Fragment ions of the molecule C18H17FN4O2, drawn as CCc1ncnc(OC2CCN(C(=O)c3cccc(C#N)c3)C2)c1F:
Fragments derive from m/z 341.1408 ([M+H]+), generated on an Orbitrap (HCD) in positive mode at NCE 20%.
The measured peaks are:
> 30 % | 130.028 [C8H4NO+], 143.061 [C6H8FN2O+], 199.087 [C12H11N2O+]
≤ 5 % | 341.142 [C18H18FN4O2+]
